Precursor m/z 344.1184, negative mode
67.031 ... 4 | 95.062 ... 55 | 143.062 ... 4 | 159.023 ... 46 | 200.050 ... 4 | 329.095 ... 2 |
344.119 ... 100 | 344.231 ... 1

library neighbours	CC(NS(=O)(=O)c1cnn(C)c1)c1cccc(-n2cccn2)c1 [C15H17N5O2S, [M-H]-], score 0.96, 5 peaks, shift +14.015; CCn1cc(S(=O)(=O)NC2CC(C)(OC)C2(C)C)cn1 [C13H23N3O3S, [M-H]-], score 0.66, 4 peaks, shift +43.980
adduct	[M-H]-
formula	C16H19N5O2S
fragments	159.023 C5H7N2O2S-, 143.062 C9H7N2-, 95.062 C5H7N2-, 67.031 C3H3N2-
smiles	CCn1cc(S(=O)(=O)NC(C)c2cccc(-n3cccn3)c2)cn1
instrument	Bruker timsTOF Pro 2
collision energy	20/40/60 eV combined
ccs	181.1
